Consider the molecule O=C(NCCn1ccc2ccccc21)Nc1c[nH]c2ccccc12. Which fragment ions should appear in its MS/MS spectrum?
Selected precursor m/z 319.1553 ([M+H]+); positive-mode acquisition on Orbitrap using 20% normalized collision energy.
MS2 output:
30-100%: m/z 202.0976 [C11H12N3O+], 159.0551 [C9H7N2O+], 133.0757 [C8H9N2+], 161.1070 [C10H13N2+], 319.1559 [C19H19N4O+]
5-30%: m/z 187.0866 [C11H11N2O+], 144.0804 [C10H10N+]
0-5%: m/z 276.1499, 160.0992 [C10H12N2+]
